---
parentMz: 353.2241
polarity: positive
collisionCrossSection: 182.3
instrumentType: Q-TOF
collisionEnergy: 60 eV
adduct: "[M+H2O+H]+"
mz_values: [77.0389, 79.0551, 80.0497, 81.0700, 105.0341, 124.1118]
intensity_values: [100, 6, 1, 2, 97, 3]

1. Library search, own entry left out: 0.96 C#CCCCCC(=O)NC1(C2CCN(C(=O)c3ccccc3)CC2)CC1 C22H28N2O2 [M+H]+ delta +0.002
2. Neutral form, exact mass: 334.2079
3. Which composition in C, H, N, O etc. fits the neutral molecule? C19H30N2OS
4. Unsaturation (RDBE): 6
5. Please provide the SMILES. c1cc(CNC2CCN(C(=O)CC(C)(C)C)CC2)ccc1SC
